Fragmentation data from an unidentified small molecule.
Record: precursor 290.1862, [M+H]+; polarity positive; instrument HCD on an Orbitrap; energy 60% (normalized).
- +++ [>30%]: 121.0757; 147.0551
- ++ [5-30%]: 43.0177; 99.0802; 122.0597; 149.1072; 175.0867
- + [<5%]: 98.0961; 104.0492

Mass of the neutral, [M+H]+ basis: 290.1862 - 1.0073 = 289.1789 Da
5 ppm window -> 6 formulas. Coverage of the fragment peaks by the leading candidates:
C16H23N3O2 -0.4 ppm, 100%
C11H24ClN7 +2.6 ppm, 33%
C9H23N9S -2.7 ppm, 50%
C9H20FN9O +5.0 ppm, 73%
Fragment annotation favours C16H23N3O2, with a -0.4 ppm error and RDBE of 7.
Product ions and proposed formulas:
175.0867 C10H11N2O+, loss of C6H13NO
149.1072 C9H13N2+, loss of C7H11NO2
147.0551 C8H7N2O+, loss of C8H17NO
122.0597 C7H8NO+, loss of C9H16N2O
121.0757 C7H9N2+, loss of C9H15NO2
99.0802 C6H11O+, loss of C10H13N3O
43.0177 C2H3O+, loss of C14H21N3O
These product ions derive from CC1OCCC1(C)NC(=O)Nc1ccc(C2CCC2)cn1, molecular formula C16H23N3O2.
